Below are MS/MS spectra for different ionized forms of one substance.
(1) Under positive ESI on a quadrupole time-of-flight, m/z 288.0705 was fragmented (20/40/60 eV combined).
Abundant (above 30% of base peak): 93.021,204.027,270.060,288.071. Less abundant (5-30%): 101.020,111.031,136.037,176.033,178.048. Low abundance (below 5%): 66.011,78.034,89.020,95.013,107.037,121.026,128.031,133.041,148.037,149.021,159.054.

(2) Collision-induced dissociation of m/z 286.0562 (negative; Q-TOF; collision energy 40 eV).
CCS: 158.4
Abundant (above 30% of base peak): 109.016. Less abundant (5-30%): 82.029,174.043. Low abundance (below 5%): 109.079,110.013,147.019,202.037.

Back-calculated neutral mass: 287.0632 from 288.0705 as [M+H]+, 287.0635 from 286.0562 as [M-H]-.
- Which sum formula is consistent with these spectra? C10H8F3N5O2
- Dominant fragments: from the [M-H]- precursor, 174.043 C7H4N5O-, 109.016 C3HN4O-
- SMILES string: c1nc(OCC(F)(F)F)ccc1C(=O)Nc1nnc[nH]1
